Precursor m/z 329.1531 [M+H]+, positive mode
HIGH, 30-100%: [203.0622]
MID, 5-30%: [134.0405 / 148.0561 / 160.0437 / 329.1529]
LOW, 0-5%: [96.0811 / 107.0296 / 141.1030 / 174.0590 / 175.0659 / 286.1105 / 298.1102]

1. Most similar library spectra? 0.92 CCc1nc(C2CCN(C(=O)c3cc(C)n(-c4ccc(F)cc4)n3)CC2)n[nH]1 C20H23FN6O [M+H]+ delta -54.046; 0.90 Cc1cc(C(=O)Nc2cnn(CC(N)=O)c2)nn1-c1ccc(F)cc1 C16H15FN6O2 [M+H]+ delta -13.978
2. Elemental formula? C16H17FN6O
3. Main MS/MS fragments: 298.1102 C15H13FN5O+, 203.0622 C11H8FN2O+, 160.0437 C9H5FN2+
4. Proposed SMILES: n1cn(C)c(CN(C)C(=O)c2cc(C)n(-c3ccc(F)cc3)n2)n1
5. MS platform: Bruker timsTOF Pro 2
6. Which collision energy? 20/40/60 eV combined
7. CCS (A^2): 179.9
